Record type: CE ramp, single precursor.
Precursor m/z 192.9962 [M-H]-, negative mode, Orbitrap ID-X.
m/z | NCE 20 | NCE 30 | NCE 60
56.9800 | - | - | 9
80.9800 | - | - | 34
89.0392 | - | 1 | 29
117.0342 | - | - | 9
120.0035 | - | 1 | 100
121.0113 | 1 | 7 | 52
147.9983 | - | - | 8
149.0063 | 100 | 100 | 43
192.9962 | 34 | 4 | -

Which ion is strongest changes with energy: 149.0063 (C8H5OS-) at the low end, 120.0035 (C7H4S-) at the high end.
FORMULA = C9H6O3S
SMILES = O=C(O)c1cc(O)c2ccsc2c1
